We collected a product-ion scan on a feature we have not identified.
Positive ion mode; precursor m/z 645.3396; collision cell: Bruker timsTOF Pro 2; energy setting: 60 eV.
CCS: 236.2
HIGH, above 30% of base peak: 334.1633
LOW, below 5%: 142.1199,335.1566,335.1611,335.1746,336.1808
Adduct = [2M+Na]+
Fragments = 334.1633 C17H21N5NaO+
Formula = C17H21N5O
Rdbe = 10
Groups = tertiary amine, benzene ring, piperidine
Smiles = Cc1nnc(CN2CCCC(c3nc4ccccc4o3)C2)n1C
